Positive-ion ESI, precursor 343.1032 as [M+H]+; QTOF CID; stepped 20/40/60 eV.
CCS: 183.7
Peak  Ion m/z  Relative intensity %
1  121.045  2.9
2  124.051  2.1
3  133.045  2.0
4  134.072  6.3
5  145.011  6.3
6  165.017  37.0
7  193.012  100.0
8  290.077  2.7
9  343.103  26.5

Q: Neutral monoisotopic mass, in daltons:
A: 342.0951
Q: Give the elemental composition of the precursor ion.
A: C17H16FN4OS+
Q: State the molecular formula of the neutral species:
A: C17H15FN4OS
Q: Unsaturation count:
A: 12
Q: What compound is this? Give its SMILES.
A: Cc1cc(NC(=O)c2sc3ccc(F)cc3c2C)n(CCC#N)n1
